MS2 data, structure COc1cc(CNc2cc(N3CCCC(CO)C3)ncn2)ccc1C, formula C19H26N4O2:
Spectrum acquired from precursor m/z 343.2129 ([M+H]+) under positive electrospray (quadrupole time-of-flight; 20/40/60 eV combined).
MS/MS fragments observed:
above 30% of base peak: 135.0809 / 343.2132. 5-30%: 77.0386 / 79.0542 / 91.0546 / 103.0546 / 105.0702 / 120.0574 / 209.1402. below 5%: 92.0623 / 221.1397.
CCS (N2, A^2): 190.2
